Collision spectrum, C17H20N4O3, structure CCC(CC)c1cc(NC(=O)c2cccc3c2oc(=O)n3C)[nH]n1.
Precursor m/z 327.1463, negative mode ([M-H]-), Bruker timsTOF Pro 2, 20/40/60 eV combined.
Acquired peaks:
134.036 430
149.059 80
178.098 999
186.067 22
283.157 29
327.146 549
